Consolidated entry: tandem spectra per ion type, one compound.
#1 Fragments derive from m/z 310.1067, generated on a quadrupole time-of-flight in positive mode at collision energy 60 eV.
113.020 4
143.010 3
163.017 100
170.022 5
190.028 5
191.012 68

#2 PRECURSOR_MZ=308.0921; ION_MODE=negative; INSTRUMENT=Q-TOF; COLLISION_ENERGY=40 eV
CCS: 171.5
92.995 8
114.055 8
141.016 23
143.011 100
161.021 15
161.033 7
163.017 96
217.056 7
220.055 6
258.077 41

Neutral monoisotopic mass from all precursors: 309.0994 from 310.1067 as [M+H]+, 309.0994 from 308.0921 as [M-H]-.
FORMULA: C13H15F4NO3
FRAGMENTS: from the [M-H]- precursor, 163.017 C7H3F4-; 143.011 C7H2F3-
SMILES: CCC(CO)(CO)NC(=O)c1cc(C(F)(F)F)ccc1F
NAME: N-(2-ethyl-1,3-dihydroxypropan-2-yl)-2-fluoro-5-(trifluoromethyl)benzamide
